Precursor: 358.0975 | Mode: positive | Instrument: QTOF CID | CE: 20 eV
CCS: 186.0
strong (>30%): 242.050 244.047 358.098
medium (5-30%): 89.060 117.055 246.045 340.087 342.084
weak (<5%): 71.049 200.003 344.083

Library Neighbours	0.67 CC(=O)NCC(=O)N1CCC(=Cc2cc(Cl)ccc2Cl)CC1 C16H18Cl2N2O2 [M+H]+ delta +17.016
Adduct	[M+H]+
Formula	C17H21Cl2NO3
Fragments	340.087 C17H20Cl2NO2+, 242.050 C12H14Cl2N+, 89.060 C4H9O2+
Neutral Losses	H2O (water) to 340.087
Smiles	N1(C(=O)C(C)(CO)CO)CCC(=Cc2cc(Cl)ccc2Cl)CC1
